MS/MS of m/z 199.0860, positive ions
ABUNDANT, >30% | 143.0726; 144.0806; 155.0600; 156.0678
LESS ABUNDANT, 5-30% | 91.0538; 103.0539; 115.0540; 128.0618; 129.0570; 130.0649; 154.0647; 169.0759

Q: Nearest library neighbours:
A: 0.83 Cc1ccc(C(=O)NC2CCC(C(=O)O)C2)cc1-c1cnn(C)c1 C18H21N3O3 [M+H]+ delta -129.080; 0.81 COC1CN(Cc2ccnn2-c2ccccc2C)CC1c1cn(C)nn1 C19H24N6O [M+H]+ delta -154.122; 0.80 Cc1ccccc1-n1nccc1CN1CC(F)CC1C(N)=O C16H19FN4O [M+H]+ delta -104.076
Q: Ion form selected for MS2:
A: [M+H-H2O]+
Q: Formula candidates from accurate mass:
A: C9H16ClF3 (+0.1 ppm), C7H13ClN6 (+1.2 ppm), C12H12N2O2 (-2.7 ppm), C7H12F4N2O (+3.3 ppm)
Q: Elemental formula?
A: C12H12N2O2
Q: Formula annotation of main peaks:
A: 169.0759 C11H9N2+, 156.0678 C10H8N2+, 155.0600 C10H7N2+, 154.0647 C11H8N+, 144.0806 C10H10N+, 143.0726 C10H9N+, 130.0649 C9H8N+, 129.0570 C9H7N+
Q: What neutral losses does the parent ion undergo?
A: CH2O (formaldehyde) to 169.0759
Q: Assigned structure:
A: Cn1nc(C2CC2C(=O)O)c2ccccc21
Q: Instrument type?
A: Orbitrap ID-X
Q: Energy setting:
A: NCE 60
